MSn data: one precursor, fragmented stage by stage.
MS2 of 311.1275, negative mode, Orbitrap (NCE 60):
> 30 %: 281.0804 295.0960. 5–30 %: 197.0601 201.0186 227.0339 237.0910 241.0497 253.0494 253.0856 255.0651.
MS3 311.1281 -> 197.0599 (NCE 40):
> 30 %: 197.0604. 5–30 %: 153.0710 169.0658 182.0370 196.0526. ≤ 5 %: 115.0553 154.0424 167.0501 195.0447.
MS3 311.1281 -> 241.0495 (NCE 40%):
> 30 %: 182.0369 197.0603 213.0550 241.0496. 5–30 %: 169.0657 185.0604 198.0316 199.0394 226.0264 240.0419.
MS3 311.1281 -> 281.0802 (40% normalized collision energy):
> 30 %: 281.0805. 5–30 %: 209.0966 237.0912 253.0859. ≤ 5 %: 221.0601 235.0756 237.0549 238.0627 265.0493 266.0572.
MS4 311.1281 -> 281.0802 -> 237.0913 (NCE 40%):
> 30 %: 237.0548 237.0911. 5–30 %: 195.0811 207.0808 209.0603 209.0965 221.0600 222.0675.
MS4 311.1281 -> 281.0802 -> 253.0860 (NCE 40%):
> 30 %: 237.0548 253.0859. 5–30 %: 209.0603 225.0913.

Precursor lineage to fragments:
C19H19O4- -(C6H10O2)-> C13H9O2-
C19H19O4- -(C5H10)-> C14H9O4-
C19H19O4- -(C2H6)-> C17H13O4- -(CO2)-> C16H13O2-
C19H19O4- -(C2H6)-> C17H13O4- -(CO)-> C16H13O3-
Selected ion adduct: [M-H]-
Which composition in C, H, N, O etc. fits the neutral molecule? C19H20O4
Best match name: nor-Dentatin
Molecular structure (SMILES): C=CC(C)(C)c1c2c(c(O)c3ccc(=O)oc13)C=CC(C)(C)O2
Known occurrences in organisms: Clausena excavata, Citrus trifoliata and others
